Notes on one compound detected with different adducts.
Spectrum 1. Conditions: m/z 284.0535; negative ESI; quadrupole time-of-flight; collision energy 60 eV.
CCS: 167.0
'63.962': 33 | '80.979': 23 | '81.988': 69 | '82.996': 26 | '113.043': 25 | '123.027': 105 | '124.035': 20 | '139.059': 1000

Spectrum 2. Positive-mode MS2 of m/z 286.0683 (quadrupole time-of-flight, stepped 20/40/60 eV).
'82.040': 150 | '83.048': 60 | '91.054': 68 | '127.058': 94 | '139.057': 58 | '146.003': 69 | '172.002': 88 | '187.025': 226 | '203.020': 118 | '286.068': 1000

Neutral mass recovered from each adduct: 285.0608 from 284.0535 as [M-H]-; 285.0610 from 286.0683 as [M+H]+.
Q: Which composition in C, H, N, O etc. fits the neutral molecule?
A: C11H15N3O2S2
Q: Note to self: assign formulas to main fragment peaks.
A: from the [M+H]+ precursor, 203.020 C8H11O2S2+, 187.025 C8H11OS2+, 146.003 C3H4N3O2S+, 127.058 C7H11S+, 82.040 C3H4N3+
Q: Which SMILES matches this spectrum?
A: c1(C(C)(C)C)ccc(S(=O)(=O)Nc2cn[nH]c2)s1
